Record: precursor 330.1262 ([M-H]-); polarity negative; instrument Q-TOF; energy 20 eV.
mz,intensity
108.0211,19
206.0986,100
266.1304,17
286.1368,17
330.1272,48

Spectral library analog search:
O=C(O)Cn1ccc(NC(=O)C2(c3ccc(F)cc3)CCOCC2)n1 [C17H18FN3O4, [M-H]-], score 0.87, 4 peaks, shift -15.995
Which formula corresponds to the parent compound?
C17H18FN3O3
Interpreted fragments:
286.1368 C16H17FN3O-, 266.1304 C16H16N3O-, 206.0986 C12H13FNO-
Structure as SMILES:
CC1(C)CC1(C(=O)Nc1ccn(CC(=O)O)n1)c1ccc(F)cc1
